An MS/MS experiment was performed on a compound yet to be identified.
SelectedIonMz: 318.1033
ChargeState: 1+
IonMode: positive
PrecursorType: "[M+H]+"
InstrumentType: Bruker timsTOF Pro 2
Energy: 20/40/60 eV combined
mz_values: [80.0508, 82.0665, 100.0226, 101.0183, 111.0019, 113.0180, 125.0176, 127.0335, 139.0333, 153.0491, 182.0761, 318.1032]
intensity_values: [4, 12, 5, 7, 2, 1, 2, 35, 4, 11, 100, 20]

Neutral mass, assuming [M+H]+: 318.1033 - 1.0073 = 317.0960 Da.
Mass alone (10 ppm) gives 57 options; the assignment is C14H15N5O2S, error +4.3 ppm, RDBE 10.
Annotated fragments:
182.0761 C8H12N3S+, loss of C6H4N2O2
153.0491 C7H9N2S+, loss of C7H7N3O2
127.0335 C5H7N2S+, loss of C9H9N3O2
101.0183 C3H5N2S+, loss of C11H11N3O2
82.0665 C5H8N+, loss of C9H8N4O2S
Structural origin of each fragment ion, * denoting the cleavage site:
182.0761 *CN1CCN(c2nccs2)CC1
153.0491 *CCN(CC*)c1nccs1
101.0183 *N(*)c1nccs1
The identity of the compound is C1CN(Cc2nc(-c3ccoc3)no2)CCN1c1nccs1, formula C14H15N5O2S.
